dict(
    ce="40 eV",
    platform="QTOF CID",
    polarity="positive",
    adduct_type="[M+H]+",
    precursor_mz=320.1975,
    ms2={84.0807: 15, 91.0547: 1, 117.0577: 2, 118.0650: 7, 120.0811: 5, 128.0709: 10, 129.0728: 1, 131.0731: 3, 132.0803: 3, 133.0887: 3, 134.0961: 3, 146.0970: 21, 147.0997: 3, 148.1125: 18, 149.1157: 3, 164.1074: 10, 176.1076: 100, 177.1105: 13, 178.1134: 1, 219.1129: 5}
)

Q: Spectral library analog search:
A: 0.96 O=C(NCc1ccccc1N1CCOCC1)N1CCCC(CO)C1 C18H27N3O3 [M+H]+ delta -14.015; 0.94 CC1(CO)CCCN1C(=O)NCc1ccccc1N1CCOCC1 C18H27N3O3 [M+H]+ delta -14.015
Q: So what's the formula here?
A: C17H25N3O3
Q: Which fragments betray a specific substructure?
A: 84.0807 = tetrahydropyridinium (piperidine type)
Q: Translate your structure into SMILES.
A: C1CN(c2ccccc2CNC(=O)N2CCCC(O)C2)CCO1
